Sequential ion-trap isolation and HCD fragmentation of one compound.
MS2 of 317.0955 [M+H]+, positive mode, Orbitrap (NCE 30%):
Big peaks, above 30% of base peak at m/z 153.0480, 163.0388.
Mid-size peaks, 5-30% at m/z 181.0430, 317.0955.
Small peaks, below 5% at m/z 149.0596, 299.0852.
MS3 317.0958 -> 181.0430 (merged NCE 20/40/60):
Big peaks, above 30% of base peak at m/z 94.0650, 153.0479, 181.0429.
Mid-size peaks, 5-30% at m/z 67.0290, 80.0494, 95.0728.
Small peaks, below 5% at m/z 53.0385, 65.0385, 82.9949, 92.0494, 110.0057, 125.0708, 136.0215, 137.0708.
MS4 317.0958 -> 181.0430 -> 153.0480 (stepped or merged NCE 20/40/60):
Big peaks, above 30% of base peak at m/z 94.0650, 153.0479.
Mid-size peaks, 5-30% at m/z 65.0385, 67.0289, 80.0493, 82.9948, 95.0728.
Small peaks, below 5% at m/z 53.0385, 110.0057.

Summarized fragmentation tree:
C16H17N2O3S+ -(C8H8O2)-> C8H9N2OS+ -(CO)-> C7H9N2S+
Question: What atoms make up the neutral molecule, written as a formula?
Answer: C16H16N2O3S
Question: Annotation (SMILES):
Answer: Cc1cc(C)nc(SCC(=O)c2ccc3c(c2)OCCO3)n1
